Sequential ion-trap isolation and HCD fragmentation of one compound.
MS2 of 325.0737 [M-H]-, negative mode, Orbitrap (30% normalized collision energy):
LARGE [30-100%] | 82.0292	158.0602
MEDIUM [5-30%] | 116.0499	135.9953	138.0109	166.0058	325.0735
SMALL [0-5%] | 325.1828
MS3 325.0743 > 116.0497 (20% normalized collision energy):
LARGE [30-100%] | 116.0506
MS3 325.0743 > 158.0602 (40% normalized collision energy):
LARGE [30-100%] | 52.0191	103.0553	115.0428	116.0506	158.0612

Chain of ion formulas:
C18H14ClN2O2- -(C10H8ClNO2)-> C8H6N-
C18H14ClN2O2- -(C8H6ClNO)-> C10H8NO-
Formula: C18H15ClN2O2
Smiles: Cc1onc(-c2ccccc2)c1C(=O)NCc1ccc(Cl)cc1
